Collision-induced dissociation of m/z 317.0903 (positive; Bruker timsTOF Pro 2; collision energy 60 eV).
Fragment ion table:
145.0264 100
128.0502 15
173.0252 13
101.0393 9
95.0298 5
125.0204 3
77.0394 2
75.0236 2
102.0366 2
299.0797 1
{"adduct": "[M+H]+", "formula": "C17H11F3N2O", "smiles": "c1cnc2c(NC(=O)c3cccc(C(F)(F)F)c3)cccc2c1"}
